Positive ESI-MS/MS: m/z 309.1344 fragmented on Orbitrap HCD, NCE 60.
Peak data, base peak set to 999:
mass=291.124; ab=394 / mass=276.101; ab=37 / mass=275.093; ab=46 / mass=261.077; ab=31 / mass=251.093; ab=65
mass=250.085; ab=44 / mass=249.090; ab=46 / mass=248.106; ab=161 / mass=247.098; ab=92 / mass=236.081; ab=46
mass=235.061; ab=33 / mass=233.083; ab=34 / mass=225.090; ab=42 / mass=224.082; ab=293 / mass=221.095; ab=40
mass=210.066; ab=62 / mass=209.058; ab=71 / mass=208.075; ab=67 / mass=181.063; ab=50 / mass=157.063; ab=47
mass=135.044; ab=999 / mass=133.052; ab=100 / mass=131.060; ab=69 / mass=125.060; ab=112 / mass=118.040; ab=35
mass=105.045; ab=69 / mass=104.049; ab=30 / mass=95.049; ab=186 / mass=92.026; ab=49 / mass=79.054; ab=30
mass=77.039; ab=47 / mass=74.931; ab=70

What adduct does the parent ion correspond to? [M+H]+. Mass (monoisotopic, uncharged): 308.1273. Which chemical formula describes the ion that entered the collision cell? C17H17N4O2+. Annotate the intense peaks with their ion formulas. 291.124 C17H15N4O+; 135.044 C8H7O2+; 95.049 C6H7O+. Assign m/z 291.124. C17H15N4O+. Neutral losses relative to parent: H2O (water) to 291.124. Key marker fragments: 135.044 = methylenedioxybenzyl or methoxybenzoyl, 77.039 = phenyl. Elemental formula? C17H16N4O2. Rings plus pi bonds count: 12. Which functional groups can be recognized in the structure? amide, methoxy, benzene ring, pyridine. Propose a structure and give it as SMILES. COc1ccc(C(=O)Nc2cccn3nc(C4CC4)nc23)cc1. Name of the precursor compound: N-{2-CYCLOPROPYL-[1,2,4]TRIAZOLO[1,5-A]PYRIDIN-8-YL}-4-METHOXYBENZAMIDE.
